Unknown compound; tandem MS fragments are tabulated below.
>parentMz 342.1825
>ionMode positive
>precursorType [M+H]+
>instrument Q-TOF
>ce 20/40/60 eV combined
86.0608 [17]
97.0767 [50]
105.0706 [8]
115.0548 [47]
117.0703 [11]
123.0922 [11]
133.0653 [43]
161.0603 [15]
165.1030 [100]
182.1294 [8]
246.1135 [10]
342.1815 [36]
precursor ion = C19H24N3O3+
formula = C19H23N3O3
smiles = Cc1cc(C)n(C(C)CC(=O)NC2CC(C(=O)O)c3ccccc32)n1
